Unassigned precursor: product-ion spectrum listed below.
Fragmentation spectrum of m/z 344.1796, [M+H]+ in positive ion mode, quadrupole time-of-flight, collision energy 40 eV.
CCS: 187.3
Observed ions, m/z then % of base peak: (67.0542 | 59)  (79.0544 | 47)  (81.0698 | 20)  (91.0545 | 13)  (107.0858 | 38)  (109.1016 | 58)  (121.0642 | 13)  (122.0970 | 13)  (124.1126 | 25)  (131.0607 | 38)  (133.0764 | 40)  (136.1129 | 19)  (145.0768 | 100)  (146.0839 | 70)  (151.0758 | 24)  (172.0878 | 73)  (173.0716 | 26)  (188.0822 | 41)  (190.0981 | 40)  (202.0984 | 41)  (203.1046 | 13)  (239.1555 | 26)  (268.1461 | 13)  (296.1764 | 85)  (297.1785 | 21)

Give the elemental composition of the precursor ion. C19H26N3OS+. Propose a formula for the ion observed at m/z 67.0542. C5H7+. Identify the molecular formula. C19H25N3OS. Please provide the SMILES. CSCc1nc2ccccc2n1CC(=O)NCCC1=CCCCC1. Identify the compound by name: N-[2-(cyclohex-1-en-1-yl)ethyl]-2-{2-[(methylsulfanyl)methyl]-1H-1,3-benzodiazol-1-yl}acetamide.
